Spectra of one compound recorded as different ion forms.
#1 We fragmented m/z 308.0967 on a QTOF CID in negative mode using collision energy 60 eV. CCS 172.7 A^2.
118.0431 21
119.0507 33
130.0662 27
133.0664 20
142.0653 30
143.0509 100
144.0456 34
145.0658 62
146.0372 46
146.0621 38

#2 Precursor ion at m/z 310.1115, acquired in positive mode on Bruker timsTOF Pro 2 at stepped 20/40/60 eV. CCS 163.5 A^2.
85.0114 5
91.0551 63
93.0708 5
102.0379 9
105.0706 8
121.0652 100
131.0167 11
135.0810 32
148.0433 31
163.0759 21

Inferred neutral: 309.1040 from 308.0967 as [M-H]-, 309.1042 from 310.1115 as [M+H]+
Give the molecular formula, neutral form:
C15H19NO4S
Can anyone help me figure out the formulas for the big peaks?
from the [M-H]- precursor, 146.0621 C9H8NO-, 146.0372 C9H6O2-, 145.0658 C10H9O-, 144.0456 C9H6NO-, 143.0509 C10H7O-
Structure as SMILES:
COc1ccccc1CCC(=O)NC1(C(=O)O)CCSC1
Putative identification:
3-[3-(2-methoxyphenyl)propanamido]thiolane-3-carboxylic acid
